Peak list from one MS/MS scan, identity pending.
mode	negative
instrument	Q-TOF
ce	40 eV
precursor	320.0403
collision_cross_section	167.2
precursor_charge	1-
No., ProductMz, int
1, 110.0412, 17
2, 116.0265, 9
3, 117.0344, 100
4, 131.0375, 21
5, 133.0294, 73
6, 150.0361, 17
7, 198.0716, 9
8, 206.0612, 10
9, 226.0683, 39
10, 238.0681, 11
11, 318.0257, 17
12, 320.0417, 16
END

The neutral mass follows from [M-H]- as 320.0403 + 1.0073 = 321.0476 Da.
Elemental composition C15H12FNO4S (+1.5 ppm, RDBE 10), picked from 79 formulas within 10 ppm.
Main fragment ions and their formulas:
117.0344 C8H5O-, loss of C7H6FNO3S
116.0265 C8H4O-, loss of C7H7FNO3S
110.0412 C6H5FN-, loss of C9H6O4S
Cleavage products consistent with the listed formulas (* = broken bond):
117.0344 *c1cc2ccccc2o1
116.0265 *c1cc2ccccc2o1
110.0412 *Nc1c(*)cccc1F
The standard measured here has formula C15H12FNO4S and structure O=S(=O)(Nc1c(F)cccc1CO)c1cc2ccccc2o1.
